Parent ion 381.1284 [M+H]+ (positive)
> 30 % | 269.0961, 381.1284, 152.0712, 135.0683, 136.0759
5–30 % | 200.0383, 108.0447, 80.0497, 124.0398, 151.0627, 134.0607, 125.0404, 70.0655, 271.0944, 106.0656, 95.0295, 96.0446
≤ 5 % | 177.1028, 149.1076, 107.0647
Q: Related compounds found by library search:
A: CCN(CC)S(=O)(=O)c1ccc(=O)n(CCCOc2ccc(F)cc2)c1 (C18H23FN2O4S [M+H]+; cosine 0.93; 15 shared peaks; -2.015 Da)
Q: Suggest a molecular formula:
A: C18H21FN2O4S
Q: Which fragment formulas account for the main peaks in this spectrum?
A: 151.0627 C8H9NO2+, 136.0759 C8H10NO+, 135.0683 C8H9NO+, 108.0447 C6H6NO+, 80.0497 C5H6N+
Q: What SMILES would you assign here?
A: c1(=O)ccc(S(=O)(=O)N2CCCC2)cn1CCCOc1ccc(F)cc1
Q: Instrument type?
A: Bruker timsTOF Pro 2
Q: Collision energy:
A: 20/40/60 eV combined
Q: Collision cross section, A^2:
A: 191.4
